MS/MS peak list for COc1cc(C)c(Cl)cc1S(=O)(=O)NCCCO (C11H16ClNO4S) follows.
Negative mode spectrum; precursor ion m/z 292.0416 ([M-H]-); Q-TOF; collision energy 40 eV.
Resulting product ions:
# big peaks (30-100%)
234.0008 155.0140 140.0036 125.0161
# mid-size peaks (5-30%)
230.0044 201.9758 201.9716 188.9786 187.9690 155.9980 141.0119 78.9744 77.9655 64.9707 63.9624
# small peaks (0-5%)
292.0461 204.9721 203.9899 166.0431 72.0453
